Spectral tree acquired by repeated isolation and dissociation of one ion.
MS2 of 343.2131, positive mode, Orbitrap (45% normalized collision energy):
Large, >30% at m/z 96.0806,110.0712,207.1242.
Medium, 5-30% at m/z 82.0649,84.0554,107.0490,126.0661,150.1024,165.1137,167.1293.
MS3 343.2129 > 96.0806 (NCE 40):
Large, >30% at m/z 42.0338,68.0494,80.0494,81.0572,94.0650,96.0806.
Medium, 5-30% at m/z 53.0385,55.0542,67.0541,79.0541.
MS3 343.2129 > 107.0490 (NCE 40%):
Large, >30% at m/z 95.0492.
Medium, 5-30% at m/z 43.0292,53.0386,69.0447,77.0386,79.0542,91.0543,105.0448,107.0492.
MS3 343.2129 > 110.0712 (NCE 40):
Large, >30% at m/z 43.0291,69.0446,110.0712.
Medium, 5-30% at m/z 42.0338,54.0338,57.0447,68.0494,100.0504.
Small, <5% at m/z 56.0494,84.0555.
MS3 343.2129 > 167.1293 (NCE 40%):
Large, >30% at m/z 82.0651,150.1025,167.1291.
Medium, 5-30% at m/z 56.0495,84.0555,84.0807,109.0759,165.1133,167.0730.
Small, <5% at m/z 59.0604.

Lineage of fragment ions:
C19H27N4O2+ -(C13H17N3O2)-> C6H10N+
C19H27N4O2+ -(C12H20N4O)-> C7H7O+
C19H27N4O2+ -(C14H19NO2)-> C5H8N3+
C19H27N4O2+ -(C11H12O2)-> C8H15N4+
1. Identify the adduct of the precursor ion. [M+H]+
2. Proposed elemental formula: C19H26N4O2
3. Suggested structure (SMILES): CC(C)c1cccc(OCC(=O)N2CCC(c3nncn3C)CC2)c1
